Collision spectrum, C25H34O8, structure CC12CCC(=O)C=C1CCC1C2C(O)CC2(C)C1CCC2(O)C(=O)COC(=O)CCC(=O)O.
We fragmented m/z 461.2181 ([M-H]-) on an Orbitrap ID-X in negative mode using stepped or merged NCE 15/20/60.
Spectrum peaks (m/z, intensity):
Mass & rel_int % & annotation \\
331.1901 & 100 & C20H27O4- \\
282.1249 & 37 & C18H18O3- \\
297.1485 & 23 & C19H21O3- \\
125.0599 & 23 & C7H9O2- \\
189.0910 & 8 & C12H13O2- \\
361.2007 & 7 & C21H29O5- \\
329.1744 & 4 & C20H25O4- \\
107.0496 & 2 & C7H7O- \\
